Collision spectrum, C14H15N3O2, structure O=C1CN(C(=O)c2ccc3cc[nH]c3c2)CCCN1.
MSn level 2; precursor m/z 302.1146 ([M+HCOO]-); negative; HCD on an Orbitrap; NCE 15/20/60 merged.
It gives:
strong (>30%): 256.1093
medium (5-30%): 44.9977 41.9981
weak (<5%): 116.0501 173.0714 171.0558
